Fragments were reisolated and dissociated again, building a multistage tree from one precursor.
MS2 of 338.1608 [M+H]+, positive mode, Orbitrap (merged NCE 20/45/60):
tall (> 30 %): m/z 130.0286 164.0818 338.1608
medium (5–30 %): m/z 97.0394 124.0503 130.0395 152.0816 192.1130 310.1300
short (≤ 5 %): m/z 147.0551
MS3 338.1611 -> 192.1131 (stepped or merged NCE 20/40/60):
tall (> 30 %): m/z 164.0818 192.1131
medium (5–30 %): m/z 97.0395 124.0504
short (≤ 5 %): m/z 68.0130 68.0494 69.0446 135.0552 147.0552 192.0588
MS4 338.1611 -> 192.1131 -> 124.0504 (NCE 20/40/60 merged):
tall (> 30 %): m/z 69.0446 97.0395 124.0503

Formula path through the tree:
C18H20N5O2+ -(C8H6N2O)-> C10H14N3O+ -(C5H8)-> C5H6N3O+
formula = C18H19N5O2
smiles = C1CC(NC(=O)c2ccc(C#N)cc2)CN1c1nccnc1OCC
name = 4-CYANO-N-[1-(3-ETHOXYPYRAZIN-2-YL)PYRROLIDIN-3-YL]BENZAMIDE
